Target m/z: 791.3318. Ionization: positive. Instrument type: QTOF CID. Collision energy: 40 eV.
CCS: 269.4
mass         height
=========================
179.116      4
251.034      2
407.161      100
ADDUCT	[2M+Na]+
NEUTRAL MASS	384.1710
FORMULA	C19H21FN6O2
PRECURSOR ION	C38H42F2N12NaO4+
GROUPS	tertiary amine, nitrile, urea, benzene ring, piperidine, morpholine, pyrazole
SMILES	C12CN(CCO1)CCC2N(C)C(=O)Nc1ccn(-c2cccc(F)c2C#N)n1
